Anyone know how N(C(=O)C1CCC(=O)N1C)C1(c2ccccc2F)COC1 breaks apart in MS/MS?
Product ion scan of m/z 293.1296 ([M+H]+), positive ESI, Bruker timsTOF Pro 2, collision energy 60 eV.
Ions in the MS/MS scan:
68.050(2) C4H6N+;70.065(27) C4H8N+;75.023(5) C6H3+;77.039(57) C6H5+;83.029(8);91.054(3);95.030(5) C6H4F+;97.046(3) C6H6F+;98.060(100) C5H8NO+;101.039(19) C8H5+;103.054(58) C8H7+;108.036(2) C7H5F+;109.045(59) C7H6F+;115.054(4) C9H7+;121.046(8) C8H6F+;123.025(2);123.061(10) C8H8F+;133.045(25) C9H6F+;135.048(15) C8H6FN+;148.056(4) C9H7FN+
